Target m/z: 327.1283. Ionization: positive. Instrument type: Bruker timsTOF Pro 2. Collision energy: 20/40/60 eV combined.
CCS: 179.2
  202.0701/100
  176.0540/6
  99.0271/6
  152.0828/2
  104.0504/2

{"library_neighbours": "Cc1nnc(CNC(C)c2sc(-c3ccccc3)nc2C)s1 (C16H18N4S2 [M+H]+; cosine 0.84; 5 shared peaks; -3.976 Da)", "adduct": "[M+H]+", "formula": "C17H18N4OS", "smiles": "Cc1nc(-c2ccccc2)sc1C(C)NC(=O)Cn1cccn1"}
